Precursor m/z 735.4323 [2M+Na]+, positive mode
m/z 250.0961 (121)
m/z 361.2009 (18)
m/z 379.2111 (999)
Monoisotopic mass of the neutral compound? 356.2212. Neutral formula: C20H28N4O2. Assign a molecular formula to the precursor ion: C40H56N8NaO4+. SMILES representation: C(=O)(NCCc1nccn1Cc1ccccc1)N(CC(C)(C)O)C1CC1. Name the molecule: 1-[2-(1-benzyl-1H-imidazol-2-yl)ethyl]-3-cyclopropyl-3-(2-hydroxy-2-methylpropyl)urea. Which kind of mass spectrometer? Bruker timsTOF Pro 2. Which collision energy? stepped 20/40/60 eV. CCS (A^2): 269.5.
